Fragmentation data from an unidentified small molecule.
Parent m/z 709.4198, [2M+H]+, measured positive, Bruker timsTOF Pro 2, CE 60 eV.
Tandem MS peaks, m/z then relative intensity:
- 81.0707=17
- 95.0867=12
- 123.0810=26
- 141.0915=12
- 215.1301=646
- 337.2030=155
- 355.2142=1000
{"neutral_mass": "354.2056", "formula": "C20H26N4O2", "rdbe": "10", "groups": "amide, benzene ring", "smiles": "CC1CCC(CCC(=O)N2CCn3c(Cc4ccccc4)nnc3C2)O1"}
